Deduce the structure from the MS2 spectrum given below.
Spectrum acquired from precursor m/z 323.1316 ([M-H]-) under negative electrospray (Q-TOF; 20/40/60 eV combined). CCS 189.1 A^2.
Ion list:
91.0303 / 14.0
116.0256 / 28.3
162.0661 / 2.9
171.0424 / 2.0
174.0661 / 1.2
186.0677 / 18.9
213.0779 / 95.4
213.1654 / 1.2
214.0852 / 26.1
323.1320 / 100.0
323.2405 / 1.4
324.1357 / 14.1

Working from [M-H]-: M = 323.1316 + 1.0073 = 324.1389 Da.
Formula: C18H17FN4O, +0.7 ppm, RDBE 12 (one of 45 candidates at 10 ppm).
What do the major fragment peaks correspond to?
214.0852 C11H10N4O-, loss of C7H6F
213.0779 C11H9N4O-, loss of C7H7F
186.0677 C10H8N3O-, loss of C8H8FN
91.0303 C5H3N2-, loss of C13H13FN2O
The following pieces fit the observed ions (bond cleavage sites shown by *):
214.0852 *Nc1ccc(-c2nc(CC)cc(=O)[nH]2)cn1
213.0779 *Nc1ccc(-c2nc(CC)cc(=O)[nH]2)cn1
186.0677 *Cc1cc(=O)[nH]c(-c2ccc(*)nc2)n1
91.0303 *Nc1ccc(*)cn1
Answer: C18H17FN4O, CCc1cc(=O)[nH]c(-c2ccc(NCc3ccc(F)cc3)nc2)n1
